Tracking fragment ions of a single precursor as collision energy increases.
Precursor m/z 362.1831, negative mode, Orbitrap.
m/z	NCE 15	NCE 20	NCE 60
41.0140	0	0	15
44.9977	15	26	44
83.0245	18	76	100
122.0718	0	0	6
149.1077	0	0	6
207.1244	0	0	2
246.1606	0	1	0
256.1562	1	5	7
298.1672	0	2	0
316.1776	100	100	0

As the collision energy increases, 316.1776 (C16H22N5O2-) gives way to 83.0245 (C3H3N2O-) as the dominant ion.
Q: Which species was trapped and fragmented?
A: [M+HCOO]-
Q: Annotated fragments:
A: 316.1776 C16H22N5O2-, 83.0245 C3H3N2O-, 41.0140 CHN2-
Q: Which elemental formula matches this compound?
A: C16H23N5O2
Q: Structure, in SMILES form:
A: Cc1nc(C(C)(C)NC(=O)c2cc(C3CCCCC3)[nH]n2)no1
Q: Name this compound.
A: 3-cyclohexyl-N-[2-(5-methyl-1,2,4-oxadiazol-3-yl)propan-2-yl]-1H-pyrazole-5-carboxamide
